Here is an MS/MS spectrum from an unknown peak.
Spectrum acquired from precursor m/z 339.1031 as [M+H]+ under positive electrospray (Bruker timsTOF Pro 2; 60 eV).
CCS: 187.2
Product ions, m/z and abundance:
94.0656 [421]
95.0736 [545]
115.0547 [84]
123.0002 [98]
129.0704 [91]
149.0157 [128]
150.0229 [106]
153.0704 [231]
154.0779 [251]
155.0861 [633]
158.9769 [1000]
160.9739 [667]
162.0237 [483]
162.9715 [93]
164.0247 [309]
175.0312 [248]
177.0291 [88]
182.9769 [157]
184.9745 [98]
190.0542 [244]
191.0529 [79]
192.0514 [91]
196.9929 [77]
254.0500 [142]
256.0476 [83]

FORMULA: C17H20Cl2N2O
SMILES: C=CCNC(=O)CN1CCC(=Cc2cc(Cl)ccc2Cl)CC1
